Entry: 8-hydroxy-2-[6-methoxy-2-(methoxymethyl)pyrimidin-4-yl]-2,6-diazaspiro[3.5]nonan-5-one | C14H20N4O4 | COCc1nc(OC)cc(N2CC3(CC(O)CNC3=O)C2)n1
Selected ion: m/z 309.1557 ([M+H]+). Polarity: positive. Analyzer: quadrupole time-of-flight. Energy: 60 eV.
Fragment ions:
68.038(65)(C3H4N2+)  80.038(57)(C4H4N2+)  82.030(45)(C4H4NO+)  93.045(71)(C5H5N2+)  107.048(66)(C7H7O+)  135.043(100)  150.067(62)(C7H8N3O+)
Collision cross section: 174.0
